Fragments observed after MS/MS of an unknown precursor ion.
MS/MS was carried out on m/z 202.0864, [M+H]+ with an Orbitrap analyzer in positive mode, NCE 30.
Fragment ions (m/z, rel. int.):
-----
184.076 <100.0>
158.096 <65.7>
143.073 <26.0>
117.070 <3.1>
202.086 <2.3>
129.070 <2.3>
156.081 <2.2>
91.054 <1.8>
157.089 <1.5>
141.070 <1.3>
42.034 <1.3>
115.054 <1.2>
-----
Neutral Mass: 201.0790
Precursor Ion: C12H12NO2+
Fragments: 184.076 C12H10NO+; 158.096 C11H12N+; 143.073 C10H9N+
Neutral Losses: H2O (water) to 184.076, CO2 (carbon dioxide) to 158.096
Formula: C12H11NO2
Rdbe: 8
Groups: carboxylic acid, benzene ring
Smiles: c1cc(C(=O)O)c(-c2ccccc2)n1C
